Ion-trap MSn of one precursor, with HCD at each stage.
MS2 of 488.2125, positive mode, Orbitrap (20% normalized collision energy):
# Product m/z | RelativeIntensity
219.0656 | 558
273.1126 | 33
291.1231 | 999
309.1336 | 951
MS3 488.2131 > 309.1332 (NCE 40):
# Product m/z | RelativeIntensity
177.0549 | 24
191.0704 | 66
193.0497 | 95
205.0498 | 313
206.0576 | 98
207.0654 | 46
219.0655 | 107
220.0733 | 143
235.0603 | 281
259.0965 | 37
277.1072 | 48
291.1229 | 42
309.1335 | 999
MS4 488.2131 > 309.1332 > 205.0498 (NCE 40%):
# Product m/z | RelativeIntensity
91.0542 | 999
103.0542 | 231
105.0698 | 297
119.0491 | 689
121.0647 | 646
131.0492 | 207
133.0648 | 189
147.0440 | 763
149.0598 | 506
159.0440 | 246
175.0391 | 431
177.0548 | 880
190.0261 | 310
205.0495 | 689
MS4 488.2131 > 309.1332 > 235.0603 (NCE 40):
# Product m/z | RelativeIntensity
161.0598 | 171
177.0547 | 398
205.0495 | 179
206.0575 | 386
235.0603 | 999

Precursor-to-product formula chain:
C22H34NO11+ -(C6H13NO5)-> C16H21O6+ -(C5H12O2)-> C11H9O4+
C22H34NO11+ -(C6H13NO5)-> C16H21O6+ -(C4H10O)-> C12H11O5+
Adduct	[M+NH4]+
Formula	C22H30O11
Np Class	Shikimates and Phenylpropanoids / Coumarins
Smiles	COc1cc2oc(=O)ccc2c(OC)c1CC(O)C(C)(C)OC1OC(CO)C(O)C(O)C1O
Reported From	Toddalia asiatica
